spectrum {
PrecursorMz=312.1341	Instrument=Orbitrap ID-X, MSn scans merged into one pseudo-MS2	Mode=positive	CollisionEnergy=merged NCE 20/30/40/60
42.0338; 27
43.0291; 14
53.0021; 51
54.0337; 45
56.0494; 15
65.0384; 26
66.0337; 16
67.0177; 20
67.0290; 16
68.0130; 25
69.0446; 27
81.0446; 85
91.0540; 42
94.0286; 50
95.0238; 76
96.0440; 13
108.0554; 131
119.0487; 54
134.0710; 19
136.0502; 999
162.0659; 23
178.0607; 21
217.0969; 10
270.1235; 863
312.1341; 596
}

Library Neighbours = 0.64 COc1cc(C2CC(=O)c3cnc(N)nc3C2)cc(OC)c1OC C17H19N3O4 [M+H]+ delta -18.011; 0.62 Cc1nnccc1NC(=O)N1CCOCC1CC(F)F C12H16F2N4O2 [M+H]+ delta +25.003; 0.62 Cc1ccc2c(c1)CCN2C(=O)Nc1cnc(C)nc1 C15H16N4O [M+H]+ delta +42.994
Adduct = [M+H]+
Formula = C17H17N3O3
Fragments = 270.1235 C15H16N3O2+, 136.0502 C6H6N3O+, 119.0487 C8H7O+, 108.0554 C5H6N3+, 91.0540 C7H7+, 53.0021 C3HO+
Neutral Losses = C2H2O (ketene) to 270.1235
Groups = amide, ketone, methoxy, benzene ring, pyrimidine
Smiles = COc1ccc(C2CC(=O)c3cnc(NC(C)=O)nc3C2)cc1
